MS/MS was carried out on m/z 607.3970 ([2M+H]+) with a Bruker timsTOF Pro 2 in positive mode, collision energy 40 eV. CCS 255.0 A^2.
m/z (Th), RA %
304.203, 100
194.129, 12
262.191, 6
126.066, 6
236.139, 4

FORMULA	C17H25N3O2
FRAGMENTS	304.203 C17H26N3O2+; 262.191 C15H24N3O+; 236.139 C12H18N3O2+; 194.129 C10H16N3O+; 126.066 C5H8N3O+
SMILES	O=C1CC(c2noc(CCC3CCC3)n2)CN1CC1CCC1
